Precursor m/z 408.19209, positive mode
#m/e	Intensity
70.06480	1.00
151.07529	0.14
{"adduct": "[M+H]+", "candidate_formulas": "C23H25N3O4 (+0.8 ppm), C16H22F5N7 (-2.1 ppm), C13H26FN9O3S (-3.7 ppm), C16H27F6N3S (+4.5 ppm); 52 CHNOPSFCl formulas within 5 ppm", "formula": "C23H25N3O4", "fragments": "151.07529 C9H11O2+, 70.06480 C4H8N+", "groups": "amide; methoxy; benzene ring; pyrrolidine", "smiles": "COc1cc(CC(=O)N2CCCC2c2nc(-c3ccc(C)cc3)no2)cc(OC)c1", "name": "2-(3,5-DIMETHOXYPHENYL)-1-{2-[3-(4-METHYLPHENYL)-1,2,4-OXADIAZOL-5-YL]PYRROLIDIN-1-YL}ETHAN-1-ONE", "instrument": "Orbitrap ID-X", "collision_energy": "NCE 60%"}
